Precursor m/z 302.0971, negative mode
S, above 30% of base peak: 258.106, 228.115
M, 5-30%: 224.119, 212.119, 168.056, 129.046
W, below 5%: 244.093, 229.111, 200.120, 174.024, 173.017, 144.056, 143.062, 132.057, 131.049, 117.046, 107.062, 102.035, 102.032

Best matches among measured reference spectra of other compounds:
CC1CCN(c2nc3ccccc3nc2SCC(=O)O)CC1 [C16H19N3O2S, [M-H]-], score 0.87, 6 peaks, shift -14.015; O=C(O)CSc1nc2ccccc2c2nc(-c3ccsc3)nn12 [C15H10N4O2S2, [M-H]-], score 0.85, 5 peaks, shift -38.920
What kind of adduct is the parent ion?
[M-H]-
Formula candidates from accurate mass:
C15H17N3O2S (+0.8 ppm), C9H19F2N3O4S (-6.8 ppm), C7H13F4N7O2 (-7.6 ppm); 45 CHNOPSFCl formulas within 10 ppm
What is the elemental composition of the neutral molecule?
C15H17N3O2S
Identify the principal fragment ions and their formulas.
258.106 C14H16N3S-, 244.093 C13H14N3S-, 212.119 C13H14N3-, 174.024 C9H6N2S-, 168.056 C10H6N3-, 129.046 C8H5N2-
What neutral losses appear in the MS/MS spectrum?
CO2 (carbon dioxide) to 258.106
Which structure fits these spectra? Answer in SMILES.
O=C(O)CSc1nc2ccccc2nc1N1CCCCC1
MS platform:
Bruker timsTOF Pro 2
Energy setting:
20/40/60 eV combined
CCS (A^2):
191.0
